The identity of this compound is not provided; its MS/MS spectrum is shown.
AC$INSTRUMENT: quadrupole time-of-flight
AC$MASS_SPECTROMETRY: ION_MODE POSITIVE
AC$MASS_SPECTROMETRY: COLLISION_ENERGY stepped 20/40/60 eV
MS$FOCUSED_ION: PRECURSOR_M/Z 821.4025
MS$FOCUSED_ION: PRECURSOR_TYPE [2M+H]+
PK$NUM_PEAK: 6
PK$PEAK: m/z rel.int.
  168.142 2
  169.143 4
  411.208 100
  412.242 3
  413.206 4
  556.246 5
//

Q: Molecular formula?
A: C19H30N4O4S
Q: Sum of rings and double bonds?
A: 7
Q: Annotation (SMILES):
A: Cc1cc(NC(=O)CN2CCCC3(CCOCC3)C2)n(C2CCS(=O)(=O)C2)n1
